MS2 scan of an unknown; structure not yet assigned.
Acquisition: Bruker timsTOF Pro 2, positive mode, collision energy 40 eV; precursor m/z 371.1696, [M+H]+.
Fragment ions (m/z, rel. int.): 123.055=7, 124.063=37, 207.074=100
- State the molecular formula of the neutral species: C17H21F3N4O2
- 2D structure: Cc1nn(C)c(OCC(F)(F)F)c1CN1CCC(Oc2cccnc2)C1
